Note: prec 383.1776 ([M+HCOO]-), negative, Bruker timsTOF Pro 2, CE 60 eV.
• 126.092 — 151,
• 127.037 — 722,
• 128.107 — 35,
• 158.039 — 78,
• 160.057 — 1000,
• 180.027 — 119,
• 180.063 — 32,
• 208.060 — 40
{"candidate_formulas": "C15H31ClN2O2S (-0.2 ppm), C14H31N2O3PS (+0.3 ppm), C23H27Cl (-2.2 ppm), C18H24F2N2O2 (-3.5 ppm), C13H22N8O3 (-6.2 ppm); 35 CHNOPSFCl formulas within 10 ppm", "formula": "C18H24F2N2O2", "smiles": "CC1CC(CO)CN(C(=O)NC2CCCc3c(F)cc(F)cc32)C1"}
